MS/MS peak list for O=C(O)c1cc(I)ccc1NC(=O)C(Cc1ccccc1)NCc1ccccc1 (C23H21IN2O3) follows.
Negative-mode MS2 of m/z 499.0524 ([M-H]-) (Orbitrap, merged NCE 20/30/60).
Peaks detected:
116.0503 <12>[C8H6N-] 126.9046 <100>[I-] 217.9466 <20>[C6H5IN-] 307.9931 <9> 347.9875 <16>[C15H11INO-] 362.9986 <23>[C15H12IN2O-] 455.0608 <22>[C22H20IN2O-] 499.0508 <26>[C23H20IN2O3-]
